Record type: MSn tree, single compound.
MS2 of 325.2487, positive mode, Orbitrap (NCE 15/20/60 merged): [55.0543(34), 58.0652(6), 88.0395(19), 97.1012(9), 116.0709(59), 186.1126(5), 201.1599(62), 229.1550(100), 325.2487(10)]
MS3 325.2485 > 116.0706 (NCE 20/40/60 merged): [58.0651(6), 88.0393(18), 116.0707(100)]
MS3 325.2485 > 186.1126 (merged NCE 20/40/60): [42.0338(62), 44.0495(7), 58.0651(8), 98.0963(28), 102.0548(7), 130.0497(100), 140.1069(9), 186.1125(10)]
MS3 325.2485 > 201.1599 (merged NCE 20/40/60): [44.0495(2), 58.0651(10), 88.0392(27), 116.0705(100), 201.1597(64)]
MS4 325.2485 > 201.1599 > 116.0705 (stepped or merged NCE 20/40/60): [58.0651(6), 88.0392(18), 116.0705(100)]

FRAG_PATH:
C18H33N2O3+ -(C13H23NO)-> C5H10NO2+
C18H33N2O3+ -(C9H17N)-> C9H16NO3+
C18H33N2O3+ -(C8H12O)-> C10H21N2O2+ -(C5H11N)-> C5H10NO2+
adduct	[M+H]+
formula	C18H32N2O3
smiles	CC(C)CC1C(=O)NCCCN1C(=O)COC1CCC(C)CC1
